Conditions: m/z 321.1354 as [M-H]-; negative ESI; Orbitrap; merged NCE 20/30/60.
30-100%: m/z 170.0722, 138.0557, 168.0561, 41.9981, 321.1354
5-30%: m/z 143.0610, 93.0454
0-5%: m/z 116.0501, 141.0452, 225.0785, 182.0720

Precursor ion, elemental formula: C18H17N4O2-
Peak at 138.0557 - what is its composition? C7H8NO2-
Formula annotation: C18H18N4O2
Total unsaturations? 12
Translate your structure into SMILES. Cc1cc(C(=O)N2CCc3[nH]cnc3C2c2cccnc2)oc1C
